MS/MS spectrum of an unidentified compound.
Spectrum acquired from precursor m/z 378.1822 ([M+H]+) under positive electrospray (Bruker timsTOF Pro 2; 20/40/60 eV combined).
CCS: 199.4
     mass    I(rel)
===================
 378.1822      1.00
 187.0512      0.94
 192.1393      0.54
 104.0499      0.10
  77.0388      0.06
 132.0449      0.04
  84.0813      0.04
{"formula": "C22H23N3O3", "smiles": "COc1cccc(C2CCN(C(=O)c3nn(-c4ccccc4)cc3O)CC2)c1"}
